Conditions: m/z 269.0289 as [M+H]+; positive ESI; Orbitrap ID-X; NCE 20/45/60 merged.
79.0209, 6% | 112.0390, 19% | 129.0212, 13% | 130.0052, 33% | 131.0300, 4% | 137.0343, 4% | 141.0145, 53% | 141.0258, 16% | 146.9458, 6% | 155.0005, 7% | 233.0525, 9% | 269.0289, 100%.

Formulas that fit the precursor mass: C12H7ClF2N2O (+0.5 ppm), C6H8F4O7 (+3.8 ppm), C12H12O3S2 (-4.3 ppm); 21 CHNOPSFCl formulas within 5 ppm. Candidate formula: C12H7ClF2N2O. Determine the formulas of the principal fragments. 233.0525 C12H7F2N2O+; 155.0005 C6H4ClN2O+; 141.0145 C7H3F2O+; 129.0212 C5H6ClN2+. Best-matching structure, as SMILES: O=C(Nc1ccc(Cl)nc1)c1ccc(F)c(F)c1.
